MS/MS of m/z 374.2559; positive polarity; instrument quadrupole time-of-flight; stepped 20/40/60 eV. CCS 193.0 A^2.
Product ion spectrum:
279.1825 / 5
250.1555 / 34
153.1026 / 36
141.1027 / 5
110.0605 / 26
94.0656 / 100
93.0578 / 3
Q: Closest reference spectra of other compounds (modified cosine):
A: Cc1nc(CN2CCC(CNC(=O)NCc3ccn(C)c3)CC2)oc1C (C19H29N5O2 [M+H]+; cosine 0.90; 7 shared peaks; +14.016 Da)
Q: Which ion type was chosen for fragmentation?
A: [M+H]+
Q: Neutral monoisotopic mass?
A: 373.2478
Q: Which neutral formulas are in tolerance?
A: C12H33ClFN9O (+1.5 ppm), C20H31N5O2 (+2.3 ppm), C15H32ClN9 (+4.6 ppm), C25H31N3 (-8.5 ppm), C20H36FNO2S (+9.5 ppm); 20 CHNOPSFCl formulas within 10 ppm
Q: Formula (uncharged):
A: C20H31N5O2
Q: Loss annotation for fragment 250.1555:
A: C7H12N2
Q: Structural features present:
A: tertiary amine; urea; piperidine
Q: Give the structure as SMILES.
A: Cc1nc(CN2CCC(CNC(=O)N(C)Cc3cccn3C)CC2)oc1C
